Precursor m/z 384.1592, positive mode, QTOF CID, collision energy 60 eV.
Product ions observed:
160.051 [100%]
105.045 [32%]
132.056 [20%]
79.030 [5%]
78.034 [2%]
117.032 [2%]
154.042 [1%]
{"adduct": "[M+H]+", "fragments": "160.051 C8H6N3O+, 132.056 C7H6N3+, 105.045 C6H5N2+", "formula": "C20H22ClN5O", "rdbe": "12", "smiles": "O=C(NCC1CCN(c2cc(Cl)ccc2C)C1)c1c(C)nn2cccnc12"}
